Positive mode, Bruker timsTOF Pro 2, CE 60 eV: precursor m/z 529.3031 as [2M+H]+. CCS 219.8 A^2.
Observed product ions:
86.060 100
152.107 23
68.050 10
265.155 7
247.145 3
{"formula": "C14H20N2O3", "smiles": "Cc1ccc(OCCNC(=O)C2CC(O)CN2)cc1"}
